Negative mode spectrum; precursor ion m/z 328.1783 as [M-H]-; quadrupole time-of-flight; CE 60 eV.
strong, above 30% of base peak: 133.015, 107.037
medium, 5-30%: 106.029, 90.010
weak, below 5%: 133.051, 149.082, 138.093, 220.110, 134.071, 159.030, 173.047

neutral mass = 329.1852
fragments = 133.051 C6H5N4-, 133.015 C5HN4O-, 107.037 C4H3N4-, 106.029 C6H4NO-, 90.010 C4N3-
formula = C17H23N5O2
rdbe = 9
groups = amide, lactam, nitrile, pyrazole
smiles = CC(C)n1cc(C#N)c(NC(=O)C2CC(=O)N(C3CCCC3)C2)n1
name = N-[4-cyano-1-(propan-2-yl)-1H-pyrazol-3-yl]-1-cyclopentyl-5-oxopyrrolidine-3-carboxamide
